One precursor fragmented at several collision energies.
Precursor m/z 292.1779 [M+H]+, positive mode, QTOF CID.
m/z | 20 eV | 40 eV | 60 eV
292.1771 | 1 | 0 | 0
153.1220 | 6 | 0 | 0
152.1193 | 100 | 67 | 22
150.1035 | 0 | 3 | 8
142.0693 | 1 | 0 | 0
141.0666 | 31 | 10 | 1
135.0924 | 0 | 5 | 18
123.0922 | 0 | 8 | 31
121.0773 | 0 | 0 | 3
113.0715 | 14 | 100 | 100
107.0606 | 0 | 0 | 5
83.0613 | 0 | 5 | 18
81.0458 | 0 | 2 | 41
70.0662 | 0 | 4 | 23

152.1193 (C8H14N3+) is most intense at low collision energy but is overtaken by 113.0715 (C5H9N2O+) at high collision energy.
Fragments: 152.1193 C8H14N3+; 141.0666 C6H9N2O2+; 135.0924 C8H11N2+; 123.0922 C7H11N2+; 113.0715 C5H9N2O+; 83.0613 C4H7N2+; 81.0458 C4H5N2+; 70.0662 C4H8N+
Formula: C14H21N5O2
Smiles: O=C(CN1CCCNC1=O)N1CCCC(c2ccn[nH]2)C1
Name: 1-{2-oxo-2-[3-(1H-pyrazol-5-yl)piperidin-1-yl]ethyl}-1,3-diazinan-2-one
